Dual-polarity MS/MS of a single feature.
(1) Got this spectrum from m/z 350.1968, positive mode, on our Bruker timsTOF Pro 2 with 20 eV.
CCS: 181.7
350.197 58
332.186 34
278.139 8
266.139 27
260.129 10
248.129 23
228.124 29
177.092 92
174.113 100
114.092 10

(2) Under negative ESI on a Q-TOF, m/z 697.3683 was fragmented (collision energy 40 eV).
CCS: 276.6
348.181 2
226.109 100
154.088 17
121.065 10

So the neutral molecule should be 349.1895 from 350.1968 as [M+H]+; 349.1878 from 697.3683 as [2M-H]-.
Provide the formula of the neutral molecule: C19H27NO5
Give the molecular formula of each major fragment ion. from the [2M-H]- precursor, 226.109 C11H16NO4-, 154.088 C8H12NO2-, 121.065 C8H9O-
Compound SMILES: Cc1cccc(OCCC(=O)N(CCC(=O)O)C2CCOCC2)c1C
